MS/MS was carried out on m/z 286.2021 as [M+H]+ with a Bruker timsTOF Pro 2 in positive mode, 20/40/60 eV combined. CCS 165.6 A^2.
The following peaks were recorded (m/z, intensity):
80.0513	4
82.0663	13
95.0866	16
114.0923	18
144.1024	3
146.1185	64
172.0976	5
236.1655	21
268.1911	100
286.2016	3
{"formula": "C15H27NO4", "smiles": "COCC1CC(OC)CN1C(=O)CC1(O)CCCCC1", "name": "2-(1-hydroxycyclohexyl)-1-[(2S,4R)-4-methoxy-2-(methoxymethyl)pyrrolidin-1-yl]ethan-1-one"}
